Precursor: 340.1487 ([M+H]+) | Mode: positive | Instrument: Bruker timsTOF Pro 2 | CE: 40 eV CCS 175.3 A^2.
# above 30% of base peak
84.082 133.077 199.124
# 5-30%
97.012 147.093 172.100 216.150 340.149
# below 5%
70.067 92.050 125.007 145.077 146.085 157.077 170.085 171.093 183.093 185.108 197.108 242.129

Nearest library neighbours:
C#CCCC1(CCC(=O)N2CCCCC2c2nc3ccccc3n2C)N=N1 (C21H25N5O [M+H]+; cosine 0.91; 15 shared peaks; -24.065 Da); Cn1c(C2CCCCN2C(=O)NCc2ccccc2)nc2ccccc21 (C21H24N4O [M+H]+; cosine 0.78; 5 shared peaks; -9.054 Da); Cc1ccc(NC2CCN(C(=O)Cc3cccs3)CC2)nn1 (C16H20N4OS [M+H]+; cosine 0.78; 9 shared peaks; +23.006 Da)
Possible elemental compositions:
C19H21N3OS (+2.6 ppm), C13H24Cl2FN5 (+6.3 ppm), C12H18FN9S (+7.2 ppm); 50 CHNOPSFCl formulas within 10 ppm
Based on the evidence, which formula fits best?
C19H21N3OS
Candidate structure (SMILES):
Cn1c(C2CCCCN2C(=O)Cc2cccs2)nc2ccccc21
